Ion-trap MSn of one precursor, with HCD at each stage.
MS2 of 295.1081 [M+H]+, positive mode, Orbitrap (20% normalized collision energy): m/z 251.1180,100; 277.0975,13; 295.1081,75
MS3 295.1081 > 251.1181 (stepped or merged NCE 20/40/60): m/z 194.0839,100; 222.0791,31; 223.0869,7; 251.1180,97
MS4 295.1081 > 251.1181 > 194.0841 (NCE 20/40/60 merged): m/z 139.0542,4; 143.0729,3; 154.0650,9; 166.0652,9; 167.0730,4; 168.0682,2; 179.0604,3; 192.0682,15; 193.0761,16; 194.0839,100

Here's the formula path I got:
C17H15N2O3+ -(CO2)-> C16H15N2O+ -(C3H5O)-> C13H10N2+
FORMULA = C17H14N2O3
CLASS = Quinolines and derivatives / Quinoline carboxylic acids
SMILES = CCn1cc(C(=O)O)c(=O)c2ccc(-c3ccncc3)cc21
NAME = Rosoxacin
